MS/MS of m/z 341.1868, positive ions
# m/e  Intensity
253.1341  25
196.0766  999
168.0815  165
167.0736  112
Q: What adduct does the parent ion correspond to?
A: [M+H]+
Q: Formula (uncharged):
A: C20H24N2O3
Q: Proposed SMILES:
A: c1ccc(C(=O)NC(C)COC2CCOC2)c(C)c1-c1ccccn1
Q: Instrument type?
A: Bruker timsTOF Pro 2
Q: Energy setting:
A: 40 eV
Q: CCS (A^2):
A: 175.8
